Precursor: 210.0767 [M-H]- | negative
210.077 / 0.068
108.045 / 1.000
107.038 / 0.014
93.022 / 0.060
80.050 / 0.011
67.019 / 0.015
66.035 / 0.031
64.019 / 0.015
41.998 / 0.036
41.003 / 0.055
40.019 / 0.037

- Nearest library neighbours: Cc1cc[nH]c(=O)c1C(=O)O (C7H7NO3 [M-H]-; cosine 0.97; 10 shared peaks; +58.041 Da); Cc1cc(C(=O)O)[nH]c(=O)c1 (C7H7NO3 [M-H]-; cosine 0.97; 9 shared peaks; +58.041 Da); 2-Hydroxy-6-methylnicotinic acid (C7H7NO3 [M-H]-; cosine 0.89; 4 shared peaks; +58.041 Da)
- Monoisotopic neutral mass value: 211.0845
- Formula: C10H13NO4
- Are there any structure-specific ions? 41.998 = cyanate
- Putative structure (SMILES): Cc1ccn(CC(C)(O)C(=O)O)c(=O)c1
- Instrument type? Orbitrap ID-X, MSn scans merged into one pseudo-MS2
- CE: merged NCE 20/30/40/60
